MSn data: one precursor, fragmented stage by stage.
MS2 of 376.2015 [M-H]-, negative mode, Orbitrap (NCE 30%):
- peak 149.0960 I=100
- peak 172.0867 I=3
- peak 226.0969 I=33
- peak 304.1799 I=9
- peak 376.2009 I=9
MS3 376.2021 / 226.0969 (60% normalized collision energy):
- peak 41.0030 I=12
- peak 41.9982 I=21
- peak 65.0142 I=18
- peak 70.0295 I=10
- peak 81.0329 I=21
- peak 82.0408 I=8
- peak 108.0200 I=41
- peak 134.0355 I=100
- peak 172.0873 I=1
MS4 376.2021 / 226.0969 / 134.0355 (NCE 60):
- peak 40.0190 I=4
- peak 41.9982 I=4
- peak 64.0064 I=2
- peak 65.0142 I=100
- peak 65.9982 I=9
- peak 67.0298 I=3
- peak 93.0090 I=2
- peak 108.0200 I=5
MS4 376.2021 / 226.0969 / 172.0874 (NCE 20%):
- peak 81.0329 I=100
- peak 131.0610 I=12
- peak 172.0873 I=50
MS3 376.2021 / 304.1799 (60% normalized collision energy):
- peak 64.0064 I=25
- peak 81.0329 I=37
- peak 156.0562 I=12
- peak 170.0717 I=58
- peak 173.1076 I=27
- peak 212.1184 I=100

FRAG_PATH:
C23H26N3O2-, minus C10H14O gives C13H12N3O-, minus C7H8 gives C6H4N3O-
C23H26N3O2-, minus C10H14O gives C13H12N3O-, minus C3H2O gives C10H10N3-
C23H26N3O2-, minus C3H4O2 gives C20H22N3-
1. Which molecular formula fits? C23H27N3O2
2. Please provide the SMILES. Cc1ccc(C(C)C)c(OC(C)C(=O)Nc2ccnn2Cc2ccccc2)c1
